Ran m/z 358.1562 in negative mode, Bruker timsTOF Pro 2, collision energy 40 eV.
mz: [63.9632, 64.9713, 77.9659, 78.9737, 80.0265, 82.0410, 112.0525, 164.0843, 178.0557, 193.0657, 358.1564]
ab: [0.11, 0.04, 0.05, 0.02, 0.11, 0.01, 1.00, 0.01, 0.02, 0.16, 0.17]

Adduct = [M-H]-
Formula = C14H25N5O4S
Name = N-[2-(methoxymethyl)-5H,6H,7H,8H-[1,2,4]triazolo[1,5-a]pyridin-8-yl]-2,6-dimethylmorpholine-4-sulfonamide
Smiles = c1(COC)nc2n(n1)CCCC2NS(=O)(=O)N1CC(C)OC(C)C1
